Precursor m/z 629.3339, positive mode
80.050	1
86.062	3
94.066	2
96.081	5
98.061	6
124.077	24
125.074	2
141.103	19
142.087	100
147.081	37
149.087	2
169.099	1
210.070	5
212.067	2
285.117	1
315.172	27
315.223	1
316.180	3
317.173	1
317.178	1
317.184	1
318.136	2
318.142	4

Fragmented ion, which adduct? [2M+H]+. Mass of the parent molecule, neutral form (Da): 314.1630. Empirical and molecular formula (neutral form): C18H22N2O3. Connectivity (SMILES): C1C(N2CCCC2=O)CN1C(=O)C1CCCc2c(O)cccc21. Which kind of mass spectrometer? Bruker timsTOF Pro 2. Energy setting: 60 eV. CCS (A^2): 247.5.
